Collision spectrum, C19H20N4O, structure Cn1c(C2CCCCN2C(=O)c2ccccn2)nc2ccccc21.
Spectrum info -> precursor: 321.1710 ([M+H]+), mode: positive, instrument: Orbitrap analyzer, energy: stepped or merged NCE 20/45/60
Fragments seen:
321.1710 999
96.0442 380
124.0391 287
199.1228 188
189.1021 159
175.0865 158
133.0758 71
242.1286 53
